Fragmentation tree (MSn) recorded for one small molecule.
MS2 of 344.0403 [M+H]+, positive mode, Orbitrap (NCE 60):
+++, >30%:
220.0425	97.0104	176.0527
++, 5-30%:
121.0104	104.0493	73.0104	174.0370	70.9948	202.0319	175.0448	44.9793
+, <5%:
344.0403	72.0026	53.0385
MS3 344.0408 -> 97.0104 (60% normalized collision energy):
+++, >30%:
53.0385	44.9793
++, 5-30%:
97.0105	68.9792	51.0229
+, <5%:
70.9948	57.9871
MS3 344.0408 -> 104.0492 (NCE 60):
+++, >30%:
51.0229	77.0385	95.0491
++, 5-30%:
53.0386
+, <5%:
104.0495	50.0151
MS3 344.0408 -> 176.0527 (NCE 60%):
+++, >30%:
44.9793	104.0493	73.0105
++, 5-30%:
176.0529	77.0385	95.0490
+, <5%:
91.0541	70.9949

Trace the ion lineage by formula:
C17H14NO3S2+ -(C12H9NO3S)-> C5H5S+
C17H14NO3S2+ -(C7H4O3S)-> C10H10NS+
formula	C17H13NO3S2
smiles	s1c(-c2ccccc2)nc(C)c1C(=O)OCC(=O)c1cccs1
